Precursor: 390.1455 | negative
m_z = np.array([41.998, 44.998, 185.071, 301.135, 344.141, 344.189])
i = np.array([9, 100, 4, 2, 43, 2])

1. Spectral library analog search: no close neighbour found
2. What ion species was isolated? [M+HCOO]-
3. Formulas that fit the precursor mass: C13H20F5N3O2 (-0.8 ppm), C21H19N3O2 (-1.2 ppm), C15H25Cl2N5 (-4.1 ppm), C14H24FN5S2 (+4.6 ppm); 30 CHNOPSFCl formulas within 5 ppm
4. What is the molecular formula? C21H19N3O2
5. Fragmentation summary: 344.141 C21H18N3O2-; 185.071 C11H9N2O-; 41.998 CNO-
6. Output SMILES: Cc1ccnc2ccc(C(=O)N3Cc4ccccc4CC3C(N)=O)cc12
7. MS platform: Orbitrap ID-X
8. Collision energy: stepped or merged NCE 15/20/60
